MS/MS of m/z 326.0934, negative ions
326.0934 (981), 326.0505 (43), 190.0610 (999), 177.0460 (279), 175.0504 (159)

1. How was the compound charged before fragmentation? [M-H]-
2. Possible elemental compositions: C12H14F5N3O2 (+0.2 ppm), C11H19ClFN3O5 (+2.9 ppm), C10H22N3O5PS (-3.4 ppm), C17H14FN3O3 (-3.8 ppm); 30 CHNOPSFCl formulas within 5 ppm
3. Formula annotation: C17H14FN3O3
4. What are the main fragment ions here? 190.0610 C9H8N3O2-, 175.0504 C9H7N2O2-
5. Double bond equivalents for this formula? 12
6. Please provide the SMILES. COc1cccc(-c2nnc(NC(=O)Cc3ccc(F)cc3)o2)c1
7. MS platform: Orbitrap ID-X
8. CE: NCE 20%
